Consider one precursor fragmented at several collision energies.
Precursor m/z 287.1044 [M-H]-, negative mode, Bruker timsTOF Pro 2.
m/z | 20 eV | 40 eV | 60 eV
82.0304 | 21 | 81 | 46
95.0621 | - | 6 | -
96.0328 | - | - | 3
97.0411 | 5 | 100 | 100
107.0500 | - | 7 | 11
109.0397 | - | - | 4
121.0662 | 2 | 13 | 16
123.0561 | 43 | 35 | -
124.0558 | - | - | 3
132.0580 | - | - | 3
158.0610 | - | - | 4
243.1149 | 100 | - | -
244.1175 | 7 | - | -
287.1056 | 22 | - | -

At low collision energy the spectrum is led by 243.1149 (C14H15N2O2-); at high energy, 97.0411 (C4H5N2O-) takes over.
Peak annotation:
243.1149 C14H15N2O2-, 123.0561 C6H7N2O-, 121.0662 C8H9O-, 107.0500 C7H7O-, 97.0411 C4H5N2O-, 82.0304 C4H4NO-
Formula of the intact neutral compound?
C15H16N2O4
Putative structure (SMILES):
c12cc(C)ccc1OCCN(Cc1nc(C(=O)O)co1)C2
